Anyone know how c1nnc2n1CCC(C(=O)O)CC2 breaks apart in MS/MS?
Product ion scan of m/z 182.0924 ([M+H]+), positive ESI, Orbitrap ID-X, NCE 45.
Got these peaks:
strong (>30%): 136.0867
medium (5-30%): 67.0539 70.0396 96.0553 100.0502 108.0553 109.0757 110.0597 121.0632 134.0710 138.1024 182.0925
weak (<5%): 82.0396 83.0475 120.0553 164.0818
